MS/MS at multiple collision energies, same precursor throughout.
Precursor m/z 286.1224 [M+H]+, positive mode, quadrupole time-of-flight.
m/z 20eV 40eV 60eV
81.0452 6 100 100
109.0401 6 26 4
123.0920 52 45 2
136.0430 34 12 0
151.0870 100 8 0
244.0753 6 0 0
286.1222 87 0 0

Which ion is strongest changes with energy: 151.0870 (C8H11N2O+) at the low end, 81.0452 (C4H5N2+) at the high end.
fragments	151.0870 C8H11N2O+; 136.0430 C4H10NO2S+; 123.0920 C7H11N2+; 109.0401 C5H5N2O+; 81.0452 C4H5N2+
formula	C12H19N3O3S
smiles	CC(C)n1ccc(CC(=O)N2CC(S(C)(=O)=O)C2)n1
